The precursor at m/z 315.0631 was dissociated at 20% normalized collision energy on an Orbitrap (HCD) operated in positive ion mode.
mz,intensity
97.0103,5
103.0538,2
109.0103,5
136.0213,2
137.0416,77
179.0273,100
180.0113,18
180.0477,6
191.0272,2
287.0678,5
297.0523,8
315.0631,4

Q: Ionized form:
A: [M+H]+
Q: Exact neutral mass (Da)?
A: 314.0548
Q: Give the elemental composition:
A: C16H14N2OS2
Q: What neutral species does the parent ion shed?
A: H2O (water) to 297.0523
Q: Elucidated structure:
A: s1ccc(C2(CNC(=O)c3nc4ccccc4s3)CC2)c1
